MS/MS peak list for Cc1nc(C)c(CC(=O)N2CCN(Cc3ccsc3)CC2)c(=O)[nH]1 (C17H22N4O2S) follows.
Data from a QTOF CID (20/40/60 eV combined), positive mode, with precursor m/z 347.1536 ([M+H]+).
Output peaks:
- 137.0716,"100" C7H9N2O+
- 183.0956,"69" C9H15N2S+
- 97.0112,"44" C5H5S+
- 347.1542,"43" C17H23N4O2S+
- 165.0665,"40" C8H9N2O2+
- 96.0449,"7" C5H6NO+
- 85.0762,"2" C4H9N2+
CCS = 178.0
